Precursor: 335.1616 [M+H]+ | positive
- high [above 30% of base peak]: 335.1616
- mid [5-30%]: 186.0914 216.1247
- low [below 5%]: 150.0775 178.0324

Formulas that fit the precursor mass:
C18H18N6O (+0.3 ppm), C10H19F5N6O (+0.8 ppm), C8H24F2N8S2 (+2.9 ppm), C23H20F2 (+3.0 ppm); 25 CHNOPSFCl formulas within 5 ppm
Write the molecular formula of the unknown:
C18H18N6O
Q: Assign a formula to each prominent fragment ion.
216.1247 C11H14N5+, 186.0914 C12H12NO+, 150.0775 C6H8N5+
Best-matching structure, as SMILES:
Cc1nnc2c(N3CCCC(c4nc5ccccc5o4)C3)nccn12
Instrument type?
Orbitrap ID-X
Collision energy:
NCE 20
